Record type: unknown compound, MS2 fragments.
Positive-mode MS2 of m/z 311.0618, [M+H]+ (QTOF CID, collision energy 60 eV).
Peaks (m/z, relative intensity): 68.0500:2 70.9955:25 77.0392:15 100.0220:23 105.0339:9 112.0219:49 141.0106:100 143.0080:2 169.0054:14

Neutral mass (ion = [M+H]+): 311.0618 - 1.0073 = 310.0545 Da.
Taking C14H15ClN2O2S from the 81 candidates at 10 ppm (+0.8 ppm error, RDBE 8).
Given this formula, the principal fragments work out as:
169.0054 C8H6ClO2+, loss of C6H10N2S
141.0106 C7H6ClO+, loss of C7H10N2OS
112.0219 C5H6NS+, loss of C9H10ClNO2
105.0339 C7H5O+, loss of C7H11ClN2OS; benzoyl
100.0220 C4H6NS+, loss of C10H10ClNO2
77.0392 C6H5+, loss of C8H11ClN2O2S; phenyl
Annotated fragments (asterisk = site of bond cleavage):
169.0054 *Cc1ccc(C(=O)O)c(Cl)c1
141.0106 *C(=O)c1ccc(*)cc1Cl
112.0219 *Cc1cnc(C)s1
100.0220 *c1cnc(C)s1
Verdict: Cc1ncc(CN(C)Cc2ccc(C(=O)O)c(Cl)c2)s1 (formula C14H15ClN2O2S).
